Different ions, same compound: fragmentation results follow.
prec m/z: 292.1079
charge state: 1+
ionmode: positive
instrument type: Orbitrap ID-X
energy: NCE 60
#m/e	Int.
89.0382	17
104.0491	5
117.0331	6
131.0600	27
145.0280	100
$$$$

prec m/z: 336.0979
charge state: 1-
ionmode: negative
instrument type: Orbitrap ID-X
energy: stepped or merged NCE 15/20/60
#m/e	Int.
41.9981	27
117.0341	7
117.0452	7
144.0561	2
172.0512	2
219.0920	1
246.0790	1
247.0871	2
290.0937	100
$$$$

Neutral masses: 291.1006 from 292.1079 as [M+H]+; 291.0997 from 336.0979 as [M+HCOO]-.
formula: C17H13N3O2
fragments: from the [M+HCOO]- precursor, 290.0937 C17H12N3O2-; 117.0452 C7H5N2-; 117.0341 C8H5O-; 41.9981 CNO-
smiles: O=C(NCc1nc2ccccc2[nH]1)c1coc2ccccc12
